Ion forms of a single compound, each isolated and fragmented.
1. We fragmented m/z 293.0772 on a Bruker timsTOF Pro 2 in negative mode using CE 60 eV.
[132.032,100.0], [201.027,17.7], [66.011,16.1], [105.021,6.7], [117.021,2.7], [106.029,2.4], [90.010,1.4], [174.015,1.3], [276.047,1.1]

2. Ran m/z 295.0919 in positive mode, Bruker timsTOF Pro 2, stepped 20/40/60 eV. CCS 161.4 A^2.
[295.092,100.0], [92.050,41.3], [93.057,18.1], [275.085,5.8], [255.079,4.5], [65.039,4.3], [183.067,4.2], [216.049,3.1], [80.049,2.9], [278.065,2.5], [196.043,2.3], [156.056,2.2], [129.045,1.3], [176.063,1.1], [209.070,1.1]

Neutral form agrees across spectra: 294.0845 from 293.0772 as [M-H]-, 294.0846 from 295.0919 as [M+H]+.
Formula: C12H9F3N6
Fragments: from the [M+H]+ precursor, 275.085 C12H9F2N6+, 255.079 C12H8FN6+, 216.049 C7H5F3N5+, 92.050 C6H6N+
Smiles: FC(F)(F)c1nc(NCc2cccnc2)c2nc[nH]c2n1
Name: N-[(pyridin-3-yl)methyl]-2-(trifluoromethyl)-9H-purin-6-amine
